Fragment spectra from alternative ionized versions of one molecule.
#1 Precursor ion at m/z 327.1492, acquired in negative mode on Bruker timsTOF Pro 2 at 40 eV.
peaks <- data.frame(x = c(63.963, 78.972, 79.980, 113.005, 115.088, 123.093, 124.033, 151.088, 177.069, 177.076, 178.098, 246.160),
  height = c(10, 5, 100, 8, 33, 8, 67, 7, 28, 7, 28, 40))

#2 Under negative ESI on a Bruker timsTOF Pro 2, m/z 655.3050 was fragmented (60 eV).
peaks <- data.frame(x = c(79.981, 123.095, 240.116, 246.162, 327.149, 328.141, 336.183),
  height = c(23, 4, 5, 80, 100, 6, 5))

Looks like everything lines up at 328.1565 from 327.1492 as [M-H]-, 328.1561 from 655.3050 as [2M-H]- neutral.
Molecular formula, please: C14H24N4O3S
Main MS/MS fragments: from the [M-H]- precursor, 246.160 C14H20N3O-; 178.098 C9H12N3O-; 177.069 C6H13N2O2S-; 79.980 H2NO2S-; 63.963 O2S-
Connectivity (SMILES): CC(C)Cc1cc(C(=O)N2CCCC(CS(N)(=O)=O)C2)[nH]n1
